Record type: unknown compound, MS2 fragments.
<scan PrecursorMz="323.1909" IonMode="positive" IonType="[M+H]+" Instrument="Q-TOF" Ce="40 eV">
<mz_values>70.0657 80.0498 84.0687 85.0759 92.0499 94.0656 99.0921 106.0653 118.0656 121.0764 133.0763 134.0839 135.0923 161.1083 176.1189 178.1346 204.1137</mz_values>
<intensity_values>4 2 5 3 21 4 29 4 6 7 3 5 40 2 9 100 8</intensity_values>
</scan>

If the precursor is [M+H]+, then M = 323.1909 - 1.0073 = 322.1836 Da.
Taking C16H26N4OS from the 24 candidates at 10 ppm (+2.8 ppm error, RDBE 6).
Observed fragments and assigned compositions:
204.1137 C11H14N3O+, loss of C5H13NS
178.1346 C10H16N3+, loss of C6H11NOS
176.1189 C10H14N3+, loss of C6H13NOS
135.0923 C8H11N2+, loss of C8H16N2OS
134.0839 C8H10N2+, loss of C8H17N2OS
121.0764 C7H9N2+, loss of C9H18N2OS
118.0656 C8H8N+, loss of C8H19N3OS
99.0921 C5H11N2+, loss of C11H16N2OS
92.0499 C6H6N+, loss of C10H21N3OS
For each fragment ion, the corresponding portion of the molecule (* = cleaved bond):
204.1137 *C(=O)N1CCN(Cc2ccccn2)CC1
178.1346 *N1CCN(Cc2ccccn2)CC1
176.1189 *N1CCN(Cc2ccccn2)CC1
99.0921 *CN1CCN(*)CC1
Structure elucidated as CCC(CSC)NC(=O)N1CCN(Cc2ccccn2)CC1; its formula is C16H26N4OS.
